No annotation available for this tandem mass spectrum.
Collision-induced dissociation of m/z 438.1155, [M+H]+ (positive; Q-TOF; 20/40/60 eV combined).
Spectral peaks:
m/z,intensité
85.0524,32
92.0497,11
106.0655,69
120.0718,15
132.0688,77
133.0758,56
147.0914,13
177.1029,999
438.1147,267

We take [M+H]+, so the intact neutral weighs 438.1155 - 1.0073 = 437.1082 Da.
Accurate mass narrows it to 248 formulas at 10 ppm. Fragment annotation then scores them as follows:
C15H19F4N7S2 +0.6 ppm, 100%
C19H23N3O5S2 +0.7 ppm, 100%
C22H20ClN5OS +1.2 ppm, 100%
On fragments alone C22H20ClN5OS and C15H19F4N7S2 are a draw. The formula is C22H20ClN5OS (+1.2 ppm, RDBE 15).
Product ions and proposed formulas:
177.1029 C10H13N2O+, loss of C12H8ClN3S
133.0758 C8H9N2+, loss of C14H12ClN3OS
132.0688 C8H8N2+, loss of C14H13ClN3OS
Substructure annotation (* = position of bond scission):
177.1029 *Cc1ccc(N2CCOCC2)nc1
Answer: C22H20ClN5OS, Clc1ccc(-c2csc3ncnc(NCc4ccc(N5CCOCC5)nc4)c23)cc1
